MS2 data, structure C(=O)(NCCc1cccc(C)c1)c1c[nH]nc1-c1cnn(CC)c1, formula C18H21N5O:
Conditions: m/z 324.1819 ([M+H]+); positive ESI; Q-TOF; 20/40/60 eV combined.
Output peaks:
91.055(13) <C7H7+>
103.055(3) <C8H7+>
106.040(5) <C5H4N3+>
117.070(7) <C9H9+>
119.086(18) <C9H11+>
134.035(12) <C6H4N3O+>
134.072(5)
143.035(5) <C7H3N4+>
161.047(30) <C7H5N4O+>
189.078(100) <C9H9N4O+>
324.183(55) <C18H22N5O+>
CCS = 184.5
